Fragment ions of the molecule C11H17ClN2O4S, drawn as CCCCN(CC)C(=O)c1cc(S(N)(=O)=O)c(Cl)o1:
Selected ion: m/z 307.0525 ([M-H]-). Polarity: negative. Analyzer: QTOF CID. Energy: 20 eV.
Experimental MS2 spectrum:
307.053	13	C11H16ClN2O4S-
271.076	19	C11H15N2O4S-
207.114	15
192.103	100	C11H14NO2-
191.119	34
152.108	14
77.966	6	NO2S-
CCS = 173.9
